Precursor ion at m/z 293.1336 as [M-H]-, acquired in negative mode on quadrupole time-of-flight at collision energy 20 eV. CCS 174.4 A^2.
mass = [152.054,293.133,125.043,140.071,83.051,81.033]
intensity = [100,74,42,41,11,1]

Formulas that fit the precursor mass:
C15H22N2O2S (+2.3 ppm), C13H24FO4P (+4.3 ppm), C12H20F2N2O4 (+6.0 ppm), C7H18F4N6O2 (-6.3 ppm), C8H19FN8OS (+7.5 ppm); 24 CHNOPSFCl formulas within 10 ppm
Neutral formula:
C15H22N2O2S
Fragmentation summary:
152.054 C8H10NS-, 140.071 C7H10NO2-, 83.051 C5H7O-
What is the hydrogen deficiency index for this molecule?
6
Putative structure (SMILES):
O=C(NCC(CO)C1CC1)c1scnc1C1CCCC1
